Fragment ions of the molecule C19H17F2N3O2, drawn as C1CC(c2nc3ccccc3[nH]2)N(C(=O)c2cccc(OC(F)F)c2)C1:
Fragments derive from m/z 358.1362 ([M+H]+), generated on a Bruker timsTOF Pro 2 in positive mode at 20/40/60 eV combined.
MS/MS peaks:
m/z = 171.0923,358.1363,171.0258,156.0688,143.0307,95.0293,119.0607,169.0767,289.0781,131.0606,132.0680,338.1289
Int. = 100,94,49,34,14,13,7,6,4,3,3,2
label = -,C19H18F2N3O2+,C8H5F2O2+,-,C7H5F2O+,C6H4F+,C7H7N2+,-,-,C8H7N2+,C8H8N2+,C19H17FN3O2+
